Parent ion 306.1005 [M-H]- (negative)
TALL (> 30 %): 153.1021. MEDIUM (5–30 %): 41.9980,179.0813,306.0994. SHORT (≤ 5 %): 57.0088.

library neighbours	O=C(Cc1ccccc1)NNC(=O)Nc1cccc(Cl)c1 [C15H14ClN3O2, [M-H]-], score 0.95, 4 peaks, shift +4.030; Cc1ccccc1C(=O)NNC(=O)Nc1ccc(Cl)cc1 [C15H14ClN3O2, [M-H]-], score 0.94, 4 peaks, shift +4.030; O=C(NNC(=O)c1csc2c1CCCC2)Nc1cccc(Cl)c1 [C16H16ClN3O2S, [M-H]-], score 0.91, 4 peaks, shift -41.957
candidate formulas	C10H19Cl2N7 (-0.4 ppm), C9H18F4N3O2P (+1.6 ppm), C15H18ClN3O2 (-3.2 ppm), C10H20F3NO4S (+4.1 ppm); 21 CHNOPSFCl formulas within 5 ppm
formula	C15H18ClN3O2
smiles	O=C(NNC(=O)C1C2CCCCC21)Nc1ccc(Cl)cc1
instrument	Orbitrap ID-X
collision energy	NCE 15/20/60 merged
